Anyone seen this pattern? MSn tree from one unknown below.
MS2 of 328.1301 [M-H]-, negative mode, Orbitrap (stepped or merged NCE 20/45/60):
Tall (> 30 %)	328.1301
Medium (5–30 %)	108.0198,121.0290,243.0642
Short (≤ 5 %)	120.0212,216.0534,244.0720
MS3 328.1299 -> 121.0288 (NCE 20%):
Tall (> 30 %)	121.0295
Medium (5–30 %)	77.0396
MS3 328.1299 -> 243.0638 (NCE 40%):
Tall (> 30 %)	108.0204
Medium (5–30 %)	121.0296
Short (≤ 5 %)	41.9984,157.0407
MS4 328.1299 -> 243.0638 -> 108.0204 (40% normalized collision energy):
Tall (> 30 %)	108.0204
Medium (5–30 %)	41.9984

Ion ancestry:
C17H18N3O4- -(C10H13N3O2)-> C7H5O2-
C17H18N3O4- -(C5H9O)-> C12H9N3O3- -(C8H7O2)-> C4H2N3O-
Q: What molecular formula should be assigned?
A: C17H19N3O4
Q: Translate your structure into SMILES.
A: COC(=O)c1ccc(C(=O)Nc2cnn(C3CCOCC3)c2)cc1
